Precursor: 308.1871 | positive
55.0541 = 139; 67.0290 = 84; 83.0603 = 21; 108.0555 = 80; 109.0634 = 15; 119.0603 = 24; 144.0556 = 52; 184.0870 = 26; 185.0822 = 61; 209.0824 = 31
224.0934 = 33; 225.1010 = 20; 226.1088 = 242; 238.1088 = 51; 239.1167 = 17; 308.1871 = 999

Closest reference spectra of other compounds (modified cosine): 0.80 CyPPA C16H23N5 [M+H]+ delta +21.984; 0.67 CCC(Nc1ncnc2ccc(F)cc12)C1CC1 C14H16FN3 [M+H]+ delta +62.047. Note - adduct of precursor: [M+H]+. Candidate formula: C18H21N5. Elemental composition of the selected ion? C18H22N5+. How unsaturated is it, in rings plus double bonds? 11. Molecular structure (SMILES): Cc1cc(N2CCCCC2C)n2nc(-c3ccccc3)nc2n1. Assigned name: 2-METHYL-1-{5-METHYL-2-PHENYL-[1,2,4]TRIAZOLO[1,5-A]PYRIMIDIN-7-YL}PIPERIDINE. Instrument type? Orbitrap ID-X, MSn scans merged into one pseudo-MS2. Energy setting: merged NCE 20/40/60/75.
